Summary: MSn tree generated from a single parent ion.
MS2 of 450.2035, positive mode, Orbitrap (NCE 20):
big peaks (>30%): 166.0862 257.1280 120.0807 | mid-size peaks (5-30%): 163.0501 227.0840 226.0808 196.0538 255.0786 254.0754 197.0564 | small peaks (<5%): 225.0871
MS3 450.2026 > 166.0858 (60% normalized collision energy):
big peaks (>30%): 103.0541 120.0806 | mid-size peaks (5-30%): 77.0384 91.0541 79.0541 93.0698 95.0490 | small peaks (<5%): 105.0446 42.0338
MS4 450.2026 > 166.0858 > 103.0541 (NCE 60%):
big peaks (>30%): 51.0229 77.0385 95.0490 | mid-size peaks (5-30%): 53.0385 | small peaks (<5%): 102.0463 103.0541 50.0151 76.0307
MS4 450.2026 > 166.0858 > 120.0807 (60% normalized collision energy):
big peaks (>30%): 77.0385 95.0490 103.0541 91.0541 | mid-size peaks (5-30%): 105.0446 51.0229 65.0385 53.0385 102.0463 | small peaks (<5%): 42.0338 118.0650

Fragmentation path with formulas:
C25H28N3O5+ -(C16H16N2O3)-> C9H12NO2+ -(CH5NO2)-> C8H7+
C25H28N3O5+ -(C16H16N2O3)-> C9H12NO2+ -(CH2O2)-> C8H10N+
ADDUCT: [M+H]+
FORMULA: C25H27N3O5
SMILES: O=C(NC(Cc1ccccc1)C(=O)O)C1CCC(Cn2c(=O)[nH]c3ccccc3c2=O)CC1
